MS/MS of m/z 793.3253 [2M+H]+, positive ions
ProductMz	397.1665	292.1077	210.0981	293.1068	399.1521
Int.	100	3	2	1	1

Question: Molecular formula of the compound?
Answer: C24H20N4O2
Question: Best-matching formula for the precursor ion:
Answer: C48H41N8O4+
Question: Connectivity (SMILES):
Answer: O=C(Nc1ccccc1-c1nc2ccccc2[nH]1)C1CC(=O)N(c2ccccc2)C1
Question: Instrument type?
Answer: Bruker timsTOF Pro 2
Question: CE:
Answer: 40 eV
Question: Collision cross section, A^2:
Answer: 264.7
